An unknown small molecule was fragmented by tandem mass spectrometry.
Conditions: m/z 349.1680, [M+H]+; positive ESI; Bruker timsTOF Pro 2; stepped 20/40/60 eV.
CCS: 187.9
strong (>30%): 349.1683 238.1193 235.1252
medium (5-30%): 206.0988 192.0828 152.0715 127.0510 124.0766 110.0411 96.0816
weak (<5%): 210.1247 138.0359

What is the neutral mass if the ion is [M+H]+? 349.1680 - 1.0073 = 348.1607 Da.
Formula: C17H21FN4O3, +2.7 ppm, RDBE 9 (one of 58 candidates at 10 ppm).
Given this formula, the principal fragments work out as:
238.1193 C11H16N3O3+, loss of C6H6FN
235.1252 C13H16FN2O+, loss of C4H6N2O2
206.0988 C12H13FNO+, loss of C5H9N3O2
192.0828 C11H11FNO+, loss of C6H11N3O2
138.0359 C7H5FNO+, loss of C10H17N3O2
110.0411 C6H5FN+, loss of C11H17N3O3
96.0816 C6H10N+, loss of C11H12FN3O3
Which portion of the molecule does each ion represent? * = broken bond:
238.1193 *C(=O)C1CCN(CC(=O)N2CCNC2=O)CC1
235.1252 *CN1CCC(C(=O)Nc2ccc(F)cc2)CC1
206.0988 *CCC(CC*)C(=O)Nc1ccc(F)cc1
138.0359 *C(=O)Nc1ccc(F)cc1
The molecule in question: N-(4-fluorophenyl)-1-[2-oxo-2-(2-oxoimidazolidin-1-yl)ethyl]piperidine-4-carboxamide (C17H21FN4O3), SMILES O=C(Nc1ccc(F)cc1)C1CCN(CC(=O)N2CCNC2=O)CC1.
